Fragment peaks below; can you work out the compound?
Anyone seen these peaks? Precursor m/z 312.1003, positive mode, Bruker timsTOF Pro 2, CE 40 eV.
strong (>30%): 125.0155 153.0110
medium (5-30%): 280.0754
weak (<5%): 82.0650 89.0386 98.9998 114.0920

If [M+H]+ is correct, the neutral compound is 312.1003 - 1.0073 = 311.0930 Da.
Of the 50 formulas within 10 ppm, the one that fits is C15H18ClNO4 (+1.9 ppm, RDBE 7).
So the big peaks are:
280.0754 C14H15ClNO3+, loss of methanol (CH4O)
153.0110 C8H6ClO+, loss of C7H13NO3
125.0155 C7H6Cl+, loss of C8H13NO4; chlorobenzyl
114.0920 C6H12NO+, loss of C9H7ClO3
Correct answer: c1ccc(C(=O)N2CCCC2(COC)C(=O)O)c(C)c1Cl with formula C15H18ClNO4
